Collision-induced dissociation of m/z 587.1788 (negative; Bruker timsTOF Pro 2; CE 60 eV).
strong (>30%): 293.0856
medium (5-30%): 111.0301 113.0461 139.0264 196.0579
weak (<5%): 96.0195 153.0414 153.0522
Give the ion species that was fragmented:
[2M-H]-
Formula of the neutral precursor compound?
C13H12F2N4O2
Deduced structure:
O=C(NCc1n[nH]c(=O)[nH]1)C1CC1c1ccc(F)c(F)c1
